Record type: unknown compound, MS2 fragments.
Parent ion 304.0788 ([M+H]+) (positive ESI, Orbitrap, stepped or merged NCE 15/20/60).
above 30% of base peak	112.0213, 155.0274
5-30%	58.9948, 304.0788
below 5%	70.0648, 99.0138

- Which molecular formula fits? C11H17N3O3S2
- Propose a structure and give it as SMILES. CC1CS(=O)(=O)CCN1C(=O)NCCc1nccs1
